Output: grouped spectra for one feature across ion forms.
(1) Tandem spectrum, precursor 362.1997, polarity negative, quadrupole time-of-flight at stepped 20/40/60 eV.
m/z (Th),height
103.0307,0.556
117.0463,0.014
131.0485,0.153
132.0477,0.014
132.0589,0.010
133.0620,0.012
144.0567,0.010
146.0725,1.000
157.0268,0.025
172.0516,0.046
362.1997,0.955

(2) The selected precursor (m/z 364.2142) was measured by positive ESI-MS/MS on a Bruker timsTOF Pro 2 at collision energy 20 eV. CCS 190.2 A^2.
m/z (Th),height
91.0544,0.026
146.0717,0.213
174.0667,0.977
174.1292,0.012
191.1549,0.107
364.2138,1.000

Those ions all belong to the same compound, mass 363.2070 from 362.1997 as [M-H]-; 363.2069 from 364.2142 as [M+H]+.
Formula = C21H25N5O
Fragments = from the [M-H]- precursor, 172.0516 C9H6N3O-, 146.0725 C8H8N3-, 103.0307 C6H3N2-
Smiles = CN(CC(=O)NC1CCN(Cc2ccccc2)CC1)c1ccc(C#N)cn1
